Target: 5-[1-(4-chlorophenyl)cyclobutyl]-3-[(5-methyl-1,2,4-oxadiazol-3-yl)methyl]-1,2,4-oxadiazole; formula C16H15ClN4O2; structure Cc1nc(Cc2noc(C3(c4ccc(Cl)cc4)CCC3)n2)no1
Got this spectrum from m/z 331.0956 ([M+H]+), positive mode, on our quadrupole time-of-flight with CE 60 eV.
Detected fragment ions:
Intense [over 30%]: 101.039, 102.047, 115.055, 125.016, 129.071, 130.078, 137.016
Moderate [5 to 30%]: 75.023, 116.062, 128.063
CCS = 172.3
